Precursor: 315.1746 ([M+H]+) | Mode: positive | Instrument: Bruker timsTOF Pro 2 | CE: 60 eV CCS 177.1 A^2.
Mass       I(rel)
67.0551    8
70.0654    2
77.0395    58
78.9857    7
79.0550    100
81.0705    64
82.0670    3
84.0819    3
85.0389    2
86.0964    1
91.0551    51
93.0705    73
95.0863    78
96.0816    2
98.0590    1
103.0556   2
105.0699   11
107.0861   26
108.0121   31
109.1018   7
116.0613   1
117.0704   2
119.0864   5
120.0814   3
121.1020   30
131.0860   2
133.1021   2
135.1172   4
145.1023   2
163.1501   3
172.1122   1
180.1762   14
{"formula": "C15H26N2O3S", "smiles": "CS(=O)(=O)NCC(=O)N1CCCC1CC1CC2CCC1C2", "name": "N-{2-[2-({bicyclo[2.2.1]heptan-2-yl}methyl)pyrrolidin-1-yl]-2-oxoethyl}methanesulfonamide"}
